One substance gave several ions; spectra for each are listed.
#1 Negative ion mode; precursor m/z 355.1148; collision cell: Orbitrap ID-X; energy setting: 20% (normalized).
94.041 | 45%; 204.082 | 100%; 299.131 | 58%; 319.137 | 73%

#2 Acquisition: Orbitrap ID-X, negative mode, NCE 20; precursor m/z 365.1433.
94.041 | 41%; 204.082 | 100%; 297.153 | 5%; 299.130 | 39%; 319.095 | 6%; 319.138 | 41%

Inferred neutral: 320.1454 from 355.1148 as [M+Cl]-; 320.1451 from 365.1433 as [M+HCOO]-
MolecularFormula: C16H18F2N4O
Q: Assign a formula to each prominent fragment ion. from the [M+Cl]- precursor, 319.137 C16H17F2N4O-; 299.131 C16H16FN4O-; 94.041 C4H4N3-
Deduced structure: CC(NC(=O)C1(c2ccc(F)cc2F)CCCC1)c1ncn[nH]1
